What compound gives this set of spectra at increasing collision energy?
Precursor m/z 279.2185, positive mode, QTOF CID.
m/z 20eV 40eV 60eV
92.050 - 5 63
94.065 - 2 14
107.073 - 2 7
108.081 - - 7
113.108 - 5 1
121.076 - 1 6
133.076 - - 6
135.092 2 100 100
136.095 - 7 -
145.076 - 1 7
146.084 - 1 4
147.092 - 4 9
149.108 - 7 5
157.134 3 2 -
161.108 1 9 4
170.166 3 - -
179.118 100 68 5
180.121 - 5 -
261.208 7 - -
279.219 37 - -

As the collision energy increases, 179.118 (C10H15N2O+) gives way to 135.092 (C8H11N2+) as the dominant ion.
Q: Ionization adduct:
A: [M+H]+
Q: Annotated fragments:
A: 179.118 C10H15N2O+, 135.092 C8H11N2+, 94.065 C6H8N+, 92.050 C6H6N+
Q: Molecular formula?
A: C15H26N4O
Q: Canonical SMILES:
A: Cc1ccnc(N(C)CC(O)CN2CCN(C)CC2)c1
